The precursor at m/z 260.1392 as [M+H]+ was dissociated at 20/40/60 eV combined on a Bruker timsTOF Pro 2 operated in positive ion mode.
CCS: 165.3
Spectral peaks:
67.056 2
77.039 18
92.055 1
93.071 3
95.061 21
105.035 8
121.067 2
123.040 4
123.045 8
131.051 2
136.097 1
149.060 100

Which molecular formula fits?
C14H17N3O2
Which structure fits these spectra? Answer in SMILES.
Cn1cc(CNCc2ccc3c(c2)OCCO3)cn1
